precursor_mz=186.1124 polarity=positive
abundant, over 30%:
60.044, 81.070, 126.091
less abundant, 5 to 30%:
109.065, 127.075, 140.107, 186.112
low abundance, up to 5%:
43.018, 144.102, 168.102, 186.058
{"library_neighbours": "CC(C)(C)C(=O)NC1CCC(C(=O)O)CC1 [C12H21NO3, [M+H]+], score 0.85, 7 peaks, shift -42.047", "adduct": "[M+H]+", "neutral_mass": "185.1052", "candidate_formulas": "C9H15NO3 (-0.4 ppm)", "formula": "C9H15NO3", "fragments": "140.107 C8H14NO+, 127.075 C7H11O2+, 126.091 C7H12NO+, 109.065 C7H9O+, 81.070 C6H9+, 60.044 C2H6NO+", "neutral_losses": "CH2O2 (formic acid (or H2O + CO)) to 140.107", "rdbe": "3", "groups": "carboxylic acid; amide", "smiles": "CC(=O)NC1CCC(C(=O)O)CC1", "instrument": "Orbitrap ID-X", "collision_energy": "NCE 20"}
